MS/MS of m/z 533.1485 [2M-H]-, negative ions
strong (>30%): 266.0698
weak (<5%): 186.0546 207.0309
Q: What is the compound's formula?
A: C12H14ClN3O2
Q: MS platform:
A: Bruker timsTOF Pro 2
Q: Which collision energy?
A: 20/40/60 eV combined
Q: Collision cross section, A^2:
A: 218.2
